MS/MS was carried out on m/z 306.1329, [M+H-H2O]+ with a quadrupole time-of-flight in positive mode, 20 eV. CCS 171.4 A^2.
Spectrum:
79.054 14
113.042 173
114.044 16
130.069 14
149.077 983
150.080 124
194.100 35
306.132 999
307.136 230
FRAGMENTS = 194.100 C11H16NS+; 149.077 C10H10F+; 113.042 C6H9S+
FORMULA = C17H22FNO2S
RDBE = 7
SMILES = C1CCC1(C(=O)NCC1(O)CCSCC1)c1cccc(F)c1
